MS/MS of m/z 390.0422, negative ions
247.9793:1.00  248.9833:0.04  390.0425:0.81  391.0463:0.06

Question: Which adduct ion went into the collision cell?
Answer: [M-H]-
Question: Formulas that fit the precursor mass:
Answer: C15H18ClNO7S (+0.6 ppm), C15H14ClF3N3O2P (+7.8 ppm), C12H13F4NO9 (-8.1 ppm); 190 CHNOPSFCl formulas within 10 ppm
Question: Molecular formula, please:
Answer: C15H18ClNO7S
Question: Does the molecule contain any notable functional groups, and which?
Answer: carboxylic acid, sulfonamide, benzene ring, aryl chloride
Question: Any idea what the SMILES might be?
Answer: O=C(O)C1(CNS(=O)(=O)c2cc3c(cc2Cl)OCCO3)CCOCC1
Question: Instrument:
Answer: Bruker timsTOF Pro 2
Question: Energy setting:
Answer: 20 eV
Question: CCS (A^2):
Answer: 183.8
